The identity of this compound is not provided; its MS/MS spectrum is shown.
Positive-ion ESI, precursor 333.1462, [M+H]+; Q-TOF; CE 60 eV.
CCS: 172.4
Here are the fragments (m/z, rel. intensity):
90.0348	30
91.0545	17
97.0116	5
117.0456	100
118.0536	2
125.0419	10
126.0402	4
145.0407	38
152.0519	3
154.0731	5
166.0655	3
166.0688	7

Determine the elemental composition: C18H16N6O
Structure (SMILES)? N#Cc1ccc(N2CCN(C(=O)c3ccc4[nH]cnc4c3)CC2)nc1
